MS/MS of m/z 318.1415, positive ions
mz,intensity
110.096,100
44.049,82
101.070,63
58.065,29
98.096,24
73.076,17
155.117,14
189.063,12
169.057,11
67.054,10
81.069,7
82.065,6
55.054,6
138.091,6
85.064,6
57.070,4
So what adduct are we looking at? [M+H]+. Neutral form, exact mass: 317.1351. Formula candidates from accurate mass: C14H18F3N3O2 (-2.8 ppm), C9H24FN5O2S2 (-4.2 ppm), C15H22F2NO2P (-4.4 ppm); 21 CHNOPSFCl formulas within 5 ppm. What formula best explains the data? C14H18F3N3O2. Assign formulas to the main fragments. 189.063 C8H8F3N2+; 155.117 C8H15N2O+; 110.096 C7H12N+; 101.070 C4H9N2O+; 98.096 C6H12N+; 73.076 C3H9N2+; 58.065 C3H8N+; 44.049 C2H6N+. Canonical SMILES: NC(=O)CN1CCCC(COc2ncccc2C(F)(F)F)C1. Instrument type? Orbitrap ID-X. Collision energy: NCE 60.
